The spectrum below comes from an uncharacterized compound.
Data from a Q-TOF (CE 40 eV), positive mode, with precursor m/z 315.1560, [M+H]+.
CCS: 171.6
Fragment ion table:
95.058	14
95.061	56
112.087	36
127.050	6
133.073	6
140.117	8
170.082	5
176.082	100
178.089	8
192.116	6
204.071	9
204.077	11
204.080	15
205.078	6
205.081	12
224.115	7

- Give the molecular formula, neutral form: C15H18N6O2
- What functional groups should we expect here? amide, imidazole, pyrazole, pyrimidine
- Structure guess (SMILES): C(=O)(Cc1c(C)nc2cc(=O)[nH]n2c1C)NCCc1ncc[nH]1
